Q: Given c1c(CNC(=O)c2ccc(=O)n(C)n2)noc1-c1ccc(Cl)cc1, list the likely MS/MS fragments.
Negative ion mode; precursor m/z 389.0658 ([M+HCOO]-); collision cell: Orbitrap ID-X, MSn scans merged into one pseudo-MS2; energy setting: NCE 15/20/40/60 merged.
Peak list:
HIGH, over 30%	178.006, 65.998 [C3NO-]
MID, 5 to 30%	135.995, 343.058, 44.998
LOW, up to 5%	41.003 [C2HO-]
